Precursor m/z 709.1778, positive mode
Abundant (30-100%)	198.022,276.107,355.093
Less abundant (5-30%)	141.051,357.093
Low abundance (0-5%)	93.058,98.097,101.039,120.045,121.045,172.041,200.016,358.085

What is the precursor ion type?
[2M+H]+
Which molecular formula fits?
C16H16F2N2O3S
Fragmentation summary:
198.022 C8H8NO3S+, 141.051 C8H7F2+
Annotated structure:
CS(=O)(=O)Nc1cccc(C(=O)NCCc2c(F)cccc2F)c1
Give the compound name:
N-[2-(2,6-difluorophenyl)ethyl]-3-methanesulfonamidobenzamide
MS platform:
Bruker timsTOF Pro 2
Energy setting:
60 eV
CCS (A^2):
245.6
